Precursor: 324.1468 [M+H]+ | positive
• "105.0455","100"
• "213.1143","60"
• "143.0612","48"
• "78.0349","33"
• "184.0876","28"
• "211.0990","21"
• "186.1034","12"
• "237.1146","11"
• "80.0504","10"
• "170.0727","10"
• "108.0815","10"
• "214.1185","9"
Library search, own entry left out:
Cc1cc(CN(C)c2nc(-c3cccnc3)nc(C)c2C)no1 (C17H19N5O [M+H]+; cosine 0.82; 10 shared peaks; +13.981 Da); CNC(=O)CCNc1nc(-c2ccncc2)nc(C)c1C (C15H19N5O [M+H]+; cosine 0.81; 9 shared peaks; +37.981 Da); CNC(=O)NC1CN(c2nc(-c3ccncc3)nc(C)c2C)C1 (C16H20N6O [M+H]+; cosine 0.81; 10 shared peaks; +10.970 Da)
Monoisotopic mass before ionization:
323.1382
Candidate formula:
C17H17N5O2
Proposed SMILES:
Cc1nc(-c2ccccn2)nc(N2CC3C(=O)NC(=O)C3C2)c1C
Instrument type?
Bruker timsTOF Pro 2
Collision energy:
60 eV
